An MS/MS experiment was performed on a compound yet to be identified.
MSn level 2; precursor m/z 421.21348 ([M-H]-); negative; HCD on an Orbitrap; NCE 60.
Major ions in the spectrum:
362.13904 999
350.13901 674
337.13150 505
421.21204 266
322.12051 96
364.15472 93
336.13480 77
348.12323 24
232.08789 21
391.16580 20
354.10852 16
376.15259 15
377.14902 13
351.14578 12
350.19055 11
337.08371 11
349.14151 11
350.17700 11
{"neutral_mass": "422.2219", "formula": "C26H26N6", "rdbe": "17", "smiles": "Cc1ccc(-c2nc3ccc(-c4nc5ccc(N6CCN(C)CC6)cc5[nH]4)cc3[nH]2)cc1"}
